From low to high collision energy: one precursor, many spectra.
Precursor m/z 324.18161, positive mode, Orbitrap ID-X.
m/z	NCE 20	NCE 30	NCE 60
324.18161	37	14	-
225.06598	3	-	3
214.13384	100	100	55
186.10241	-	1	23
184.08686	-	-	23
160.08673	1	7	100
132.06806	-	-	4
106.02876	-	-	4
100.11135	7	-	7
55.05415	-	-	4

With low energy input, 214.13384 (C13H16N3+) is the prominent product ion; with high energy input, 160.08673 (C9H10N3+) is.
Fragmented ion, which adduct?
[M+H]+
Peak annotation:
214.13384 C13H16N3+; 186.10241 C11H12N3+; 184.08686 C11H10N3+; 160.08673 C9H10N3+
Predicted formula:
C18H21N5O
Predicted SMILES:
Cn1c(N2CCC(COc3ccc(C)nn3)C2)nc2ccccc21
